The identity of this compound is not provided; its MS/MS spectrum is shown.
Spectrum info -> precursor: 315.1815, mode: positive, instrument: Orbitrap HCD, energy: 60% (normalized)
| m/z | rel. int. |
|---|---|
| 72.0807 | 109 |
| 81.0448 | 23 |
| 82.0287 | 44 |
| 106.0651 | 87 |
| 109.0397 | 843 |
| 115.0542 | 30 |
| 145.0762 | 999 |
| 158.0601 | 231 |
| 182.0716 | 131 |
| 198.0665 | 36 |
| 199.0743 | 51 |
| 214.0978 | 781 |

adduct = [M+H]+
neutral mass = 314.1743
formula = C17H22N4O2
groups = amide; methoxy; aniline nitrogen; benzene ring; pyrimidine
smiles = COc1ccnc(Nc2ccc(CN(C(C)=O)C(C)C)cc2)n1
